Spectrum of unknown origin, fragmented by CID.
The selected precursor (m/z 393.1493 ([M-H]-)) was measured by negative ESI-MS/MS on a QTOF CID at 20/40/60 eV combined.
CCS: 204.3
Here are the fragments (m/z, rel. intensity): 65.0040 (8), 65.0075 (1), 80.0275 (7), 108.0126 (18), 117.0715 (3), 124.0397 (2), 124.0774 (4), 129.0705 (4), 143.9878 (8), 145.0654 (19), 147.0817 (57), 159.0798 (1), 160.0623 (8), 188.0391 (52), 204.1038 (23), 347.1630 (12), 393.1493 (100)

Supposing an [M-H]- ion, M works out to 393.1493 + 1.0073 = 394.1566 Da.
Within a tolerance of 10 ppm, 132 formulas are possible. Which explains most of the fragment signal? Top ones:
C19H26N2O5S +0.8 ppm, 100%
C17H28F2N2O2S2 +1.4 ppm, 100%
C16H27FN2O6S -2.1 ppm, 100%
Fragment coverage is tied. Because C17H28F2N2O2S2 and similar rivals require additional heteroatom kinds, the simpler C19H26N2O5S is chosen (+0.8 ppm; RDBE 8).
Fragment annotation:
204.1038 C12H14NO2-, loss of C7H11NO3S
188.0391 C7H10NO3S-, loss of C12H15NO2
147.0817 C10H11O-, loss of C9H14N2O4S
145.0654 C10H9O-, loss of C9H16N2O4S
108.0126 C2H6NO2S-, loss of C17H19NO3
Which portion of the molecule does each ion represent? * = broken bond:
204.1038 *C(=O)NCC(CO)Cc1ccc(C)cc1
188.0391 *c1cc(S(=O)(=O)N(C)C)c(C)o1
147.0817 *C(CO)Cc1ccc(C)cc1
145.0654 *CC(CO)Cc1ccc(*)cc1
Candidate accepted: Cc1ccc(CC(CO)CNC(=O)c2cc(S(=O)(=O)N(C)C)c(C)o2)cc1, C19H26N2O5S.
